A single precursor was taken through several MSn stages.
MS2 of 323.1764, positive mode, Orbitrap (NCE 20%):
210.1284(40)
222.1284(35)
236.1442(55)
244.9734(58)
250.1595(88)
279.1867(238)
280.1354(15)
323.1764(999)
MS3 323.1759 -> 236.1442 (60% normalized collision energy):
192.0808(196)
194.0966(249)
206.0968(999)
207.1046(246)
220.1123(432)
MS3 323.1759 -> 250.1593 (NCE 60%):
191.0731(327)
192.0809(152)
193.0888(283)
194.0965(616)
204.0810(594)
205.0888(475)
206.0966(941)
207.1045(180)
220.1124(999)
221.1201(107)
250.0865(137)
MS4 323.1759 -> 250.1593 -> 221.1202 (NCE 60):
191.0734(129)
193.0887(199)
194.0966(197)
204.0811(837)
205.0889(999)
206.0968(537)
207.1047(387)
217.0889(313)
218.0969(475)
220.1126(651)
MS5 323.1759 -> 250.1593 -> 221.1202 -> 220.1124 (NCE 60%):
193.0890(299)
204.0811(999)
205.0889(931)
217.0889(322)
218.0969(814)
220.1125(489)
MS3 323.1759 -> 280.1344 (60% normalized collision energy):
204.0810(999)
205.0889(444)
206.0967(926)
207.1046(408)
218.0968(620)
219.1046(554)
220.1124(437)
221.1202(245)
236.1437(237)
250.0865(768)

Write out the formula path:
C20H23N2O2+ -(C3H5NO2)-> C17H18N+
C20H23N2O2+ -(C2H3NO2)-> C18H20N+ -(C2H5)-> C16H15N+ -(H)-> C16H14N+
C20H23N2O2+ -(C2H5N)-> C18H18NO2+
Ion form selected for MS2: [M+H]+. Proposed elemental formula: C20H22N2O2. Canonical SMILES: c12c3c4ccccc4n1C(C(=O)O)=CC1(CC)CCCN(CC3)C21. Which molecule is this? Apovincaminic acid.
